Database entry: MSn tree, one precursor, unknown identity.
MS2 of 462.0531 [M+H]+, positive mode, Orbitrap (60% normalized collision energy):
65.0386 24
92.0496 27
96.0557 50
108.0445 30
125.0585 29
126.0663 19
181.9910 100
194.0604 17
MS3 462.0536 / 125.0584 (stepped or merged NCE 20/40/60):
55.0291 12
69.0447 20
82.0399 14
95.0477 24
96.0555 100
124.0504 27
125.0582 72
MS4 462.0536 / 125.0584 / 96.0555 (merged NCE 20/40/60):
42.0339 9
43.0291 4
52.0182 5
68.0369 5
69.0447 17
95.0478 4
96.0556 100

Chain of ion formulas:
C18H16N5O6S2+, minus C13H9N2O5S2 gives C5H7N3O+, minus CHO gives C4H6N3+
Q: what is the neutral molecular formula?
C18H15N5O6S2
Structure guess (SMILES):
COc1nccnc1NS(=O)(=O)c1ccc(NC(=O)C=Cc2ccc([N+](=O)[O-])s2)cc1
Annotated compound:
Necrosulfonamide
